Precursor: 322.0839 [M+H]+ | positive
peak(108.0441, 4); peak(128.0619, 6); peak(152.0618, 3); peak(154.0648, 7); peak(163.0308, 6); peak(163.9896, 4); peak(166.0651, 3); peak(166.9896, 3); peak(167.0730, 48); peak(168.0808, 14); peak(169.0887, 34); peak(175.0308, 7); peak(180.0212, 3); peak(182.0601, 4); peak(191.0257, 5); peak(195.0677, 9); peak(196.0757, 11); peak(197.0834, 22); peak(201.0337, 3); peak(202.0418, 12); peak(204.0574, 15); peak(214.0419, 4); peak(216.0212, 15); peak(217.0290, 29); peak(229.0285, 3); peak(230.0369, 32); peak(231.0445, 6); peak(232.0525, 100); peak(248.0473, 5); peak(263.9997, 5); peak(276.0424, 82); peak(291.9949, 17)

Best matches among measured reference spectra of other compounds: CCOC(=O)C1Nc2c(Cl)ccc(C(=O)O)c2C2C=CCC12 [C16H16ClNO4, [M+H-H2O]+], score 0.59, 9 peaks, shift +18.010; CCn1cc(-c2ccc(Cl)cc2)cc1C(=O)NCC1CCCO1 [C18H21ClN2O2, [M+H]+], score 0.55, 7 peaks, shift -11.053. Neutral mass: 321.0768. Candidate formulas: C16H16ClNO4 (-0.5 ppm), C9H15F4N3O3S (-1.3 ppm), C11H13F2N3O6 (-1.9 ppm), C12H14F3N3O2S (+2.3 ppm); 34 CHNOPSFCl formulas within 5 ppm. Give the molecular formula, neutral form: C16H16ClNO4. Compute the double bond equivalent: 9. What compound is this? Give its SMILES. CCOC(=O)c1cc(-c2cc(Cl)ccc2C(=O)O)n(C)c1C. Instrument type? Orbitrap ID-X. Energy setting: 60% (normalized).
